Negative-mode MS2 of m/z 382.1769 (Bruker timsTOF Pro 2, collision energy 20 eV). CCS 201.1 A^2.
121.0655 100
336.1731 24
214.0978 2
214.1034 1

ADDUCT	[M+HCOO]-
CANDIDATE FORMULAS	C10H21F2N9O2 (+0.2 ppm), C17H24FN3O3 (-4.4 ppm), C18H28NO3P (-5.9 ppm), C12H24FN5O5 (+7.6 ppm); 29 CHNOPSFCl formulas within 10 ppm
FORMULA	C17H24FN3O3
RDBE	7
GROUPS	amide, tertiary amine, benzene ring, pyrrolidine
SMILES	O=C(N)C1CC(F)CN1CC(=O)NCCOc1c(C)cccc1C
